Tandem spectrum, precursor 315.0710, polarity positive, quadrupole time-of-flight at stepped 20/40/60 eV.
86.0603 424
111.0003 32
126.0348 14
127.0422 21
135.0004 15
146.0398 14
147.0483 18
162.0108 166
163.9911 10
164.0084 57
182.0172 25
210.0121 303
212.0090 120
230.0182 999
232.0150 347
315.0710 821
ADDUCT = [M+H]+
FORMULA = C14H13ClF2N2O2
FRAGMENTS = 230.0182 C10H7ClF2NO+; 210.0121 C10H6ClFNO+; 162.0108 C9H5ClN+; 86.0603 C4H8NO+
SMILES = CCNC(=O)COc1cc(C(F)F)nc2ccc(Cl)cc12
